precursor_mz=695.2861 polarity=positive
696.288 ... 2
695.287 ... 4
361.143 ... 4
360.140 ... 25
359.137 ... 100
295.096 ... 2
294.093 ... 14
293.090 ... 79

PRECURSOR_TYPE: [2M+Na]+. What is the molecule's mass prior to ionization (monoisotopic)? 336.1474. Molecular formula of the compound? C20H20N2O3. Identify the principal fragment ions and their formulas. 359.137 C20H20N2NaO3+, 293.090 C15H14N2NaO3+. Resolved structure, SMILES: O=C(CN1C(=O)C2C3C=CC(C3)C2C1=O)NCC1Cc2ccccc21. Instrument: Bruker timsTOF Pro 2. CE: stepped 20/40/60 eV. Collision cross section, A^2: 258.9.
